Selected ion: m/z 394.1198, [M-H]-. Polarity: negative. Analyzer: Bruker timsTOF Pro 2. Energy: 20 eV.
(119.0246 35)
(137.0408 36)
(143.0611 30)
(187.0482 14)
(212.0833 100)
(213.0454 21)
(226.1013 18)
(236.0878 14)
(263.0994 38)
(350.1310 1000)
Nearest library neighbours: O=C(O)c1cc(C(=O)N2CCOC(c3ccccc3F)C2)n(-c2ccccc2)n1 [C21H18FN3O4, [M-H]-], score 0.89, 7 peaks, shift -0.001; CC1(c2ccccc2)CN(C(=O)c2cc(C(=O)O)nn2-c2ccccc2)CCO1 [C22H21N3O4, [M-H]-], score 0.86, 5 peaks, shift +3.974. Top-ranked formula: C21H18FN3O4. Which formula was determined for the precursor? C21H17FN3O4-. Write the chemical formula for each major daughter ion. 350.1310 C20H17FN3O2-; 212.0833 C12H10N3O-; 137.0408 C8H6FO-. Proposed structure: O=C(O)c1cc(C(=O)N2CCOC(c3cccc(F)c3)C2)n(-c2ccccc2)n1.
